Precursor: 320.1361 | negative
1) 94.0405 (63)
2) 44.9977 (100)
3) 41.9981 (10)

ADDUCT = [M+HCOO]-
FORMULA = C13H17N5O2
SMILES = Cc1noc(C2CC(O)C(CNc3cnccn3)C2)n1
INSTRUMENT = Orbitrap ID-X
COLLISION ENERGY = NCE 60%
